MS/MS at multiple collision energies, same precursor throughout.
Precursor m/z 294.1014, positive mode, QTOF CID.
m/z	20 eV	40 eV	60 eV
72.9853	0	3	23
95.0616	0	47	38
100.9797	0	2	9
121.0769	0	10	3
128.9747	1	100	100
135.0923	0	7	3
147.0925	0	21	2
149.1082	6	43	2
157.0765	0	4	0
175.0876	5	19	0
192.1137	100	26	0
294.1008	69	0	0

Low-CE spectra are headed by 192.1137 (C10H14N3O+); high-CE spectra are headed by 128.9747 (C5H2ClO2+).
Adduct	[M+H]+
Formula	C14H16ClN3O2
Smiles	Cc1cc(C2CCCN(C(=O)c3ccc(Cl)o3)C2)n[nH]1
